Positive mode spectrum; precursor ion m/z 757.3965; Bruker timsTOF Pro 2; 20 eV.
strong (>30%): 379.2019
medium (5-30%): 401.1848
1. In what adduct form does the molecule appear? [2M+H]+
2. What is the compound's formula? C23H26N2O3
3. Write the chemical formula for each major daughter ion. 379.2019 C23H27N2O3+
